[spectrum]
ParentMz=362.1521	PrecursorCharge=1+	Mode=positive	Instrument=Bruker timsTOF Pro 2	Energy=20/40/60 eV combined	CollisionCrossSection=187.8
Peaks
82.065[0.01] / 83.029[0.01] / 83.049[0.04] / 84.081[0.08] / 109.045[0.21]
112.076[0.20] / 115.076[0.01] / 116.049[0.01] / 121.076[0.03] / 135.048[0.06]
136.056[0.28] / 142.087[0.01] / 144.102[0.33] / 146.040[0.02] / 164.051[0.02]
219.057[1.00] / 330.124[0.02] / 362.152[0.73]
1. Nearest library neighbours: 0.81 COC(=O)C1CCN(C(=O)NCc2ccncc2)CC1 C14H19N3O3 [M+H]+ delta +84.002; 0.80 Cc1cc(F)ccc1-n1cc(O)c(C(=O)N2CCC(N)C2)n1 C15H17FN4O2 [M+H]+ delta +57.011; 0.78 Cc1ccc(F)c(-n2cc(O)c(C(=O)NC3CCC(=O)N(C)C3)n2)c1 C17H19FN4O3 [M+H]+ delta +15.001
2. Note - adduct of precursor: [M+H]+
3. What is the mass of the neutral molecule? 361.1438
4. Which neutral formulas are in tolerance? C11H20FN9O2S (+1.0 ppm), C18H20FN3O4 (+2.9 ppm), C13H26F3N3OS2 (-5.9 ppm), C13H29ClNO6P (+7.5 ppm), C15H21F6NO2 (-7.8 ppm); 78 CHNOPSFCl formulas within 10 ppm
5. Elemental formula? C18H20FN3O4
6. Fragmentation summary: 219.057 C11H8FN2O2+; 144.102 C7H14NO2+; 112.076 C6H10NO+; 109.045 C7H6F+; 84.081 C5H10N+
7. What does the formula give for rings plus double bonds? 10
8. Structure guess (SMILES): COC(=O)C1CN(C(=O)c2nn(-c3ccc(F)cc3C)cc2O)CC1C
